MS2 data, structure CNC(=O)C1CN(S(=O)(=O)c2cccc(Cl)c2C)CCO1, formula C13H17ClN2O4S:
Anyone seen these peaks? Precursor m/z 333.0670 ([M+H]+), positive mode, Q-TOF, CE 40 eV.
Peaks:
MODERATE (5 to 30%): 86.0603 [C4H8NO+]	89.0473 [C3H7NO2+]	96.0445 [C5H6NO+]	113.0712 [C5H9N2O+]	172.9828 [C7H6ClOS+] | INTENSE (over 30%): 84.0445 [C4H6NO+]	125.0155 [C7H6Cl+]
CCS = 168.4
